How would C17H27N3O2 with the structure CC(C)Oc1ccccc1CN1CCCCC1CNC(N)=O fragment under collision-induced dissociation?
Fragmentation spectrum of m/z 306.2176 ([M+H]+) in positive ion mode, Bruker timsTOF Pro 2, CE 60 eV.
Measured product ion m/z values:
- DOMINANT (30-100%): 77.039,79.054,107.050
- INTERMEDIATE (5-30%): 91.054
CCS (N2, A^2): 170.1
